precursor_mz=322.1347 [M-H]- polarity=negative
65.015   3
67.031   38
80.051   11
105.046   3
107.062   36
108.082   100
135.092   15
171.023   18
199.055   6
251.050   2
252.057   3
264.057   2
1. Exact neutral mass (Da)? 323.1416
2. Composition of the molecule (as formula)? C14H21N5O2S
3. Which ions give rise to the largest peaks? 171.023 C6H7N2O2S-, 135.092 C8H11N2-, 107.062 C6H7N2-, 80.051 C5H6N-, 67.031 C3H3N2-
4. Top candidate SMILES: CC(C)n1cc(NS(=O)(=O)c2ccnn2CC2CCC2)cn1
5. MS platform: Bruker timsTOF Pro 2
6. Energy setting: 60 eV
7. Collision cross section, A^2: 175.7
